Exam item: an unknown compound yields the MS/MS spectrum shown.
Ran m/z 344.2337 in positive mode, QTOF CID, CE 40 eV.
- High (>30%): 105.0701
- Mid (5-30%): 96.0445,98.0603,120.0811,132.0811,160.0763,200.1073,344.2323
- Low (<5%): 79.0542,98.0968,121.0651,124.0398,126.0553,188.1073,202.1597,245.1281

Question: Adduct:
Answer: [M+H]+
Question: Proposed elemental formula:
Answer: C20H29N3O2
Question: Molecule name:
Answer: N-({3-[(4-methylpiperidin-1-yl)methyl]phenyl}methyl)-2-(2-oxopyrrolidin-1-yl)acetamide
Question: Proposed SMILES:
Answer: CC1CCN(Cc2cccc(CNC(=O)CN3CCCC3=O)c2)CC1
